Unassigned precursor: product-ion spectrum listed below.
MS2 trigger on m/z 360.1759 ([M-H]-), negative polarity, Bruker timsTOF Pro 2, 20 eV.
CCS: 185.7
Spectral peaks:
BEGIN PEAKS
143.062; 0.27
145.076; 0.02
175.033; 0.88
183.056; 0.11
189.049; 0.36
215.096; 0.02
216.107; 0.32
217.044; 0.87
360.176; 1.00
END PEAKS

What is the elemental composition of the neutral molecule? C19H27N3O2S. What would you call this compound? 2-{[1-(1H-1,3-benzodiazol-2-yl)ethyl]sulfanyl}-N-cyclohexyl-N-(2-hydroxyethyl)acetamide. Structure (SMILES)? CC(SCC(=O)N(CCO)C1CCCCC1)c1nc2ccccc2[nH]1.
